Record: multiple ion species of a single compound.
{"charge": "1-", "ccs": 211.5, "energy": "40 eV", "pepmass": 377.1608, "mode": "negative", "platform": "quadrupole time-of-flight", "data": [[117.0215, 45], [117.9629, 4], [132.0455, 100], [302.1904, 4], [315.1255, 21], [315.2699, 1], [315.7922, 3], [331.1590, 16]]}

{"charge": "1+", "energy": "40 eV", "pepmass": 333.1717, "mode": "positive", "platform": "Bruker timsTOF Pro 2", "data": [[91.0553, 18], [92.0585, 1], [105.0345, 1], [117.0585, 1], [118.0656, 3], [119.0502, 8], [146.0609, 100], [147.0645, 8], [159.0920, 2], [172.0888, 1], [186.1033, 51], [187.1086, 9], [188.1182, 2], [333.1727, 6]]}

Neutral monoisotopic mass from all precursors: 332.1626 from 377.1608 as [M+HCOO]-, 332.1644 from 333.1717 as [M+H]+.
{"formula": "C20H20N4O", "fragments": "from the [M+HCOO]- precursor, 331.1590 C20H19N4O-, 315.1255 C19H15N4O-, 132.0455 C8H6NO-", "smiles": "COc1ccc(CNc2cc(-c3ccccc3C)nn2C)cc1C#N"}
